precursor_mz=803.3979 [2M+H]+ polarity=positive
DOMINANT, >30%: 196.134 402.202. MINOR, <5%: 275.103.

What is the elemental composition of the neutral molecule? C21H27N3O5. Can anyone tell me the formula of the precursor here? C42H55N6O10+. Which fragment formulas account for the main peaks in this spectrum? 402.202 C21H28N3O5+, 275.103 C14H15N2O4+, 196.134 C11H18NO2+. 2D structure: C(=O)(CCCn1cnc2cc(OC)c(OC)cc2c1=O)N1CCC2(CCOC2)C1. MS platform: Bruker timsTOF Pro 2. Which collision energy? 20/40/60 eV combined. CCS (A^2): 271.3.
